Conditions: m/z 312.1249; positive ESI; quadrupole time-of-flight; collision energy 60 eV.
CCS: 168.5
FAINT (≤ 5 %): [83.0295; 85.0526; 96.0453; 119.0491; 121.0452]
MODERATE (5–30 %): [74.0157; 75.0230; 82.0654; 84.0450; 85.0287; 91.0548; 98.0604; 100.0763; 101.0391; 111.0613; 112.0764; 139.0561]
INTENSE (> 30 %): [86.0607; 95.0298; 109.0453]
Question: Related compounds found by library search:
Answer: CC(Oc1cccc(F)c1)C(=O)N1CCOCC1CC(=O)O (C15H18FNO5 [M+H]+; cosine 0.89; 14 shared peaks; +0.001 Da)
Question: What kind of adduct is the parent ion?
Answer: [M+H]+
Question: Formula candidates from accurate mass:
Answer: C15H18FNO5 (+2.3 ppm), C13H20F3NO2S (+3.0 ppm), C18H18ClN3 (-4.2 ppm); 36 CHNOPSFCl formulas within 10 ppm
Question: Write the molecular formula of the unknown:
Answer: C15H18FNO5
Question: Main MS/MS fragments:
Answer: 109.0453 C7H6F+; 95.0298 C6H4F+; 86.0607 C4H8NO+
Question: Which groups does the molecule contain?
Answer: carboxylic acid; amide; benzene ring; morpholine; aryl fluoride
Question: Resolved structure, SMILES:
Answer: CC(Oc1cccc(F)c1)C(=O)N1CCOC(CC(=O)O)C1
